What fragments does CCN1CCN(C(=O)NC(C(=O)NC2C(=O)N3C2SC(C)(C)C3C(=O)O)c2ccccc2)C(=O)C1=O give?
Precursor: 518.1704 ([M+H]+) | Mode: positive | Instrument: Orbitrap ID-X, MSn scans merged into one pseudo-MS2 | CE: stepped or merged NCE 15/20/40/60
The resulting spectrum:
(42.0338, 9) = C2H4N+ | (44.0495, 5) = C2H6N+ | (53.0385, 2) = C4H5+ | (70.0286, 27) = C3H4NO+ | (87.0262, 6) = C4H7S+ | (87.0552, 3) = C3H7N2O+ | (97.0395, 3) = C4H5N2O+ | (114.0371, 13) = C5H8NS+ | (115.0501, 34) = C4H7N2O2+ | (132.0443, 6) = C8H6NO+ | (143.0813, 100) = C6H11N2O2+ | (160.0425, 11) = C6H10NO2S+.
